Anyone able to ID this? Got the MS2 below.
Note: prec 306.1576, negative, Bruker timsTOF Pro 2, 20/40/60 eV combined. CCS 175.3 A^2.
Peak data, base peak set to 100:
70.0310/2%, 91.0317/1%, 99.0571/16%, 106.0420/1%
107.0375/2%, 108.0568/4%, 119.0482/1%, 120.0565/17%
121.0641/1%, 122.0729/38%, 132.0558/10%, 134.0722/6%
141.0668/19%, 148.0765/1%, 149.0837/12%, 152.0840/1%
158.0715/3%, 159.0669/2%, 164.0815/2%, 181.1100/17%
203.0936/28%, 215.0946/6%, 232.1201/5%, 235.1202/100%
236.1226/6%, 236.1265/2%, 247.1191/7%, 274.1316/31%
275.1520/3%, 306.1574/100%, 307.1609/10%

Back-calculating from [M-H]-, 306.1576 + 1.0073 yields a neutral mass of 307.1649 Da.
Formula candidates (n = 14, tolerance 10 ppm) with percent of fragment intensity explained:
C14H21N5O3 +1.4 ppm, 95%
C12H26N3O4P -4.0 ppm, 82%
C9H22ClN9O +4.2 ppm, 70%
C13H25NO7 +5.8 ppm, 73%
C12H20F3N5O +9.4 ppm, 81%
Formula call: C14H21N5O3 | +1.4 ppm | RDBE 7
Main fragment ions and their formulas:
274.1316 C13H16N5O2-, loss of methanol (CH4O)
235.1202 C11H15N4O2-, loss of C3H5NO
203.0936 C10H11N4O-, loss of C4H9NO2
181.1100 C8H13N4O-, loss of C6H7NO2
149.0837 C7H9N4-, loss of C7H11NO3
141.0668 C6H9N2O2-, loss of C8H11N3O
122.0729 C6H8N3-, loss of C8H12N2O3
120.0565 C6H6N3-, loss of C8H14N2O3
99.0571 C4H7N2O-, loss of C10H13N3O2
Fragment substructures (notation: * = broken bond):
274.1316 *C1CC(c2nc(C)n[nH]2)N(C(=O)C2CN(C(C)=O)C2)C1
181.1100 *N1CC(OC)CC1c1nc(C)n[nH]1
149.0837 *C1CC(c2nc(C)n[nH]2)N(*)C1
141.0668 *N(*)C(=O)C1CN(C(C)=O)C1
Everything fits COC1CC(c2nc(C)n[nH]2)N(C(=O)C2CN(C(C)=O)C2)C1, a C14H21N5O3 molecule.
